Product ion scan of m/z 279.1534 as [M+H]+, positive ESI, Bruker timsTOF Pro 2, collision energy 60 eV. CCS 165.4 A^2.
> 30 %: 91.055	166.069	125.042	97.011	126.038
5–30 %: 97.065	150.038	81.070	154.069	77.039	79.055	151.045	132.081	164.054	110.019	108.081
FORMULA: C15H22N2OS
SMILES: s1c(C)nc2c1CCCC2CNC(=O)C1CC1(C)C
